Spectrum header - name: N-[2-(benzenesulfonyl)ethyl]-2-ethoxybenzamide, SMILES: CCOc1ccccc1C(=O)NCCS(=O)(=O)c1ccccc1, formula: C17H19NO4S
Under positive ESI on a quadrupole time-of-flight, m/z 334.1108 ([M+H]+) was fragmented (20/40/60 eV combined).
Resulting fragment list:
149.0607:100 121.0293:58 121.0657:44 131.0501:14 93.0343:13 103.0550:8 77.0389:6 93.0706:5 334.1113:5 91.0550:5 65.0388:4
CCS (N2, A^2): 176.6
